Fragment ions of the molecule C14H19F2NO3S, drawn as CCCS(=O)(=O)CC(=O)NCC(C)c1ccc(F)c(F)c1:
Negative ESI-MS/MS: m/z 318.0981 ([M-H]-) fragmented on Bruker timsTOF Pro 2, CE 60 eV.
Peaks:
- big peaks (>30%): 63.963, 78.986
- mid-size peaks (5-30%): 77.977
- small peaks (<5%): 93.000, 93.002
CCS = 173.0
